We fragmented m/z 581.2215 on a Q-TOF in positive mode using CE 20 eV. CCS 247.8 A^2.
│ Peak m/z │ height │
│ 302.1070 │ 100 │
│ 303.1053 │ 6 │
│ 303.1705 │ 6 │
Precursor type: [2M+Na]+. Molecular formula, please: C12H17N5OS.
